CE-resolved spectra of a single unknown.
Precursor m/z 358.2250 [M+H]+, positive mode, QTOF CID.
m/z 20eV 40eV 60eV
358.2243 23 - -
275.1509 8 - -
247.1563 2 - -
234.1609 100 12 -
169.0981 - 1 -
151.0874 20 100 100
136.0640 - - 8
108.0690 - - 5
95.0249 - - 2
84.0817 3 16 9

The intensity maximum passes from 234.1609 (C13H20N3O+) at low energy to 151.0874 (C8H11N2O+) at high energy.
{"fragments": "234.1609 C13H20N3O+; 151.0874 C8H11N2O+; 84.0817 C5H10N+", "formula": "C19H27N5O2", "smiles": "CC(C)(C)c1cc(C(=O)N2CCCCC2c2nnc(C3CCC3)o2)[nH]n1"}
